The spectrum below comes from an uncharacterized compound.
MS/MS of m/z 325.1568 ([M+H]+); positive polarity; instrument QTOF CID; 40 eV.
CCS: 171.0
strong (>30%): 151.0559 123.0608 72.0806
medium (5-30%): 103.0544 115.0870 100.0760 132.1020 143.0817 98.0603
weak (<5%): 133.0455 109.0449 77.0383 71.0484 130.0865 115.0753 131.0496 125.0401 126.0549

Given [M+H]+, one obtains M = 325.1568 - 1.0073 = 324.1495 Da.
Mass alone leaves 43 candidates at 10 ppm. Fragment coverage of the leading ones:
C10H25N6O2PS -0.6 ppm, 68%
C16H21FN2O4 +3.0 ppm, 99%
C14H18F2N6O -4.6 ppm, 94%
C16H22ClFN4 -6.7 ppm, 84%
C21H21FO2 -9.4 ppm, 71%
Best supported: C16H21FN2O4, mass error +3.0 ppm, RDBE 7.
Fragments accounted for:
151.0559 C9H8FO+, loss of C7H14N2O3
132.1020 C6H14NO2+, loss of C10H8FNO2
123.0608 C8H8F+, loss of C8H14N2O4
115.0870 C5H11N2O+, loss of C11H11FO3
103.0544 C8H7+, loss of C8H15FN2O4
100.0760 C5H10NO+, loss of C11H12FNO3
72.0806 C4H10N+, loss of C12H12FNO4
Substructure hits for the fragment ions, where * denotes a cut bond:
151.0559 *C1CCOc2ccc(F)cc21
132.1020 *NCC(C)(C)C(=O)OC
115.0870 *NC(=O)NCC(*)(C)C
72.0806 *NCC(*)(C)C
Pretty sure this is COC(=O)C(C)(C)CNC(=O)NC1CCOc2ccc(F)cc21 - formula checks out as C16H21FN2O4.
